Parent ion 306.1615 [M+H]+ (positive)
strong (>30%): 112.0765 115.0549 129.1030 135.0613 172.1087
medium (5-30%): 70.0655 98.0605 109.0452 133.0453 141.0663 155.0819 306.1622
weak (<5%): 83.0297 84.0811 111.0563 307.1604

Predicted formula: C16H20FN3O2. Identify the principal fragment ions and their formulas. 172.1087 C7H14N3O2+, 135.0613 C9H8F+, 129.1030 C6H13N2O+. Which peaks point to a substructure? 109.0452 = fluorobenzyl, 84.0811 = tetrahydropyridinium (piperidine type). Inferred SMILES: CN1CC(NC(=O)NC2CCc3ccc(F)cc32)CCC1=O. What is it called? 3-(6-fluoro-2,3-dihydro-1H-inden-1-yl)-1-(1-methyl-6-oxopiperidin-3-yl)urea. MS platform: Bruker timsTOF Pro 2. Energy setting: stepped 20/40/60 eV. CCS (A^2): 171.1.
